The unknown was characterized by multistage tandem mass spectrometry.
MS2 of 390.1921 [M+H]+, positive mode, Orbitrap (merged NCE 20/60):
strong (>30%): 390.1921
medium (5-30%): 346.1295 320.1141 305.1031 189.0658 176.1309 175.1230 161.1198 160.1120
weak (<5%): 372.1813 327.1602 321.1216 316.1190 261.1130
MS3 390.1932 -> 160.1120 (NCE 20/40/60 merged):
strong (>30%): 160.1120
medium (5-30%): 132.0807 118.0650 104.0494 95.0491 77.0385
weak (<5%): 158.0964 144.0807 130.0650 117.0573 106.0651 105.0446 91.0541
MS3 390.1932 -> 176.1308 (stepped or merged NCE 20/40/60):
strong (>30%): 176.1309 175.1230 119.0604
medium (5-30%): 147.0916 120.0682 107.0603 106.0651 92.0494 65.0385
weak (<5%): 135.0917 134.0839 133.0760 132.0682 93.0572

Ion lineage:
C22H24N5O2+ -(C11H10N4O2)-> C11H14N+
C22H24N5O2+ -(C11H8N3O2)-> C11H16N2+
1. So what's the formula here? C22H23N5O2
2. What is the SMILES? O=C(O)c1cccc(Nc2ccnc(Nc3ccc(N4CCCCC4)cc3)n2)c1
